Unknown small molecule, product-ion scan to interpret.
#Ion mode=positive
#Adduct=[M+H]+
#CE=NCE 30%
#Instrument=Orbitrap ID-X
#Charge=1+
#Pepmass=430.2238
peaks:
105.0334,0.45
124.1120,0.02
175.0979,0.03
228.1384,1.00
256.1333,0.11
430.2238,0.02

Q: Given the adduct [M+H]+, what is the neutral mass? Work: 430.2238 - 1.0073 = 429.2165 Da.
Mass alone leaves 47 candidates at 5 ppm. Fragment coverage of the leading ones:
C25H27N5O2 +0.1 ppm, 100%
C16H29FN9O2P -0.1 ppm, 100%
C20H28ClN9 +2.1 ppm, 100%
C19H33Cl2N7 -2.2 ppm, 100%
C22H28FN5O3 -2.5 ppm, 100%
C25H27N5O2 and C20H28ClN9 tie on the fragments. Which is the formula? C25H27N5O2 (+0.1 ppm, RDBE 15).
The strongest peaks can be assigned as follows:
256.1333 C16H18NO2+, loss of C9H10N4
228.1384 C15H18NO+, loss of C10H10N4O
105.0334 C7H5O+, loss of C18H23N5O; benzoyl
Solution: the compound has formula C25H27N5O2 and SMILES Cn1cnnc1-c1cccc(NC(=O)C2CC3CCCCC3N2C(=O)c2ccccc2)c1.
WARNING: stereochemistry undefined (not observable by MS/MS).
